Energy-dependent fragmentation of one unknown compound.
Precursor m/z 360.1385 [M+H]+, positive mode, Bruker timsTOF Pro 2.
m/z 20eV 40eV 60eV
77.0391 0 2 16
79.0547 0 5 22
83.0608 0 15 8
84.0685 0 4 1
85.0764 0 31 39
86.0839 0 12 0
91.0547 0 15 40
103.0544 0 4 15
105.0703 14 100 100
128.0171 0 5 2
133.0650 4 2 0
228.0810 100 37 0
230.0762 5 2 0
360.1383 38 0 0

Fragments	105.0703 C8H9+, 103.0544 C8H7+, 91.0547 C7H7+, 86.0839 C4H10N2+, 85.0764 C4H9N2+, 83.0608 C4H7N2+, 79.0547 C6H7+, 77.0391 C6H5+
Formula	C18H21N3O3S
Smiles	C(CC(=O)N1CCN(S(=O)(=O)c2cccnc2)CC1)c1ccccc1
